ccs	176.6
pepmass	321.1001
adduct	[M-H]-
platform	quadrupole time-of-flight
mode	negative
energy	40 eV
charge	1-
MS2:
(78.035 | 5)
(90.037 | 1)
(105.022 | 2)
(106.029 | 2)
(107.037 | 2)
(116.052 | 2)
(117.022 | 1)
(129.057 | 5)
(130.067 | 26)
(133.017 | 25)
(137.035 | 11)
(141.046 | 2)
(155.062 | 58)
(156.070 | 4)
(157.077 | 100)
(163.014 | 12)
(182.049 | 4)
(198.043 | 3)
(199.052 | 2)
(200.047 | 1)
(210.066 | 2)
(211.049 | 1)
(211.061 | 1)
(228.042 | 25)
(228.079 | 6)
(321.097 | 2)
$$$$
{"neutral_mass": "322.1066", "fragments": "228.042 C11H6N3O3-; 157.077 C10H9N2-; 155.062 C10H7N2-", "formula": "C17H14N4O3", "smiles": "O=C(Nc1cccc([N+](=O)[O-])c1)c1cccn1Cc1cccnc1", "name": "N-(3-nitrophenyl)-1-[(pyridin-3-yl)methyl]-1H-pyrrole-2-carboxamide"}
